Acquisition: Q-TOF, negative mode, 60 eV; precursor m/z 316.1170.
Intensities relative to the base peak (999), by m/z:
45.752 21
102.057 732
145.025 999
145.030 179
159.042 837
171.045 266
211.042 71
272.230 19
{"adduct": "[M-H]-", "candidate_formulas": "C15H18F3NO3 (+1.3 ppm), C13H18ClF2N5 (+7.6 ppm), C11H14F3N7O (+9.7 ppm); 46 CHNOPSFCl formulas within 10 ppm", "formula": "C15H18F3NO3", "fragments": "159.042 C8H6F3-, 145.025 C7H4F3-, 102.057 C4H8NO2-", "smiles": "CC(CC(=O)N(C)CCC(=O)O)c1cccc(C(F)(F)F)c1", "name": "3-{N-methyl-3-[3-(trifluoromethyl)phenyl]butanamido}propanoic acid"}
